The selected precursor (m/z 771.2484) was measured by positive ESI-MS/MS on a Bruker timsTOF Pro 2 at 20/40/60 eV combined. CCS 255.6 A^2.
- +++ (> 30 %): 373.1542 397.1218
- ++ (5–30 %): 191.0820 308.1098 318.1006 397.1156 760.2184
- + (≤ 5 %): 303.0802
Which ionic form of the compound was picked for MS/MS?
[2M+Na]+
Monoisotopic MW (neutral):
374.1300
What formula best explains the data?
C19H22N2O4S
Give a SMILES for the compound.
CN(CCC(=O)O)S(=O)(=O)N1Cc2ccccc2CC1c1ccccc1
